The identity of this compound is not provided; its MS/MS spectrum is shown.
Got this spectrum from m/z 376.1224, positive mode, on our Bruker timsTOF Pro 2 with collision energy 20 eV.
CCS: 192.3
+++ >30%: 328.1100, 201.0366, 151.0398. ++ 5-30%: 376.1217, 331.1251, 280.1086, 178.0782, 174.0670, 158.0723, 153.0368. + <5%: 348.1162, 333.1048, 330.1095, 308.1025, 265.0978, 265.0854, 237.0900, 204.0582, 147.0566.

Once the [M+H]+ adduct is accounted for, M = 376.1224 - 1.0073 = 375.1151 Da.
Entry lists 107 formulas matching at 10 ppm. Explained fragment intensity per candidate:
C14H16F3N5O4 -0.8 ppm, 100%
C18H19FN3O3P +0.8 ppm, 100%
C15H20F2N3O4P -2.2 ppm, 100%
C17H15F2N5O3 +2.2 ppm, 100%
The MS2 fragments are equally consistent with C17H15F2N5O3 and with C14H16F3N5O4; C17H15F2N5O3 is the formula (+2.2 ppm, RDBE 12).
Main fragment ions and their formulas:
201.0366 C9H7F2O3+, loss of C8H9N5
151.0398 C8H7O3+, loss of C9H9F2N5
Possible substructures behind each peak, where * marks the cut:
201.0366 *C(=O)c1ccc(OC)cc1OC(F)F
151.0398 *Oc1cc(OC)ccc1C(*)=O
These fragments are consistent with 2-(difluoromethoxy)-4-methoxy-N-[2-methyl-5-(1H-1,2,3,4-tetrazol-1-yl)phenyl]benzamide, C17H15F2N5O3 (COc1ccc(C(=O)Nc2cc(-n3cnnn3)ccc2C)c(OC(F)F)c1).
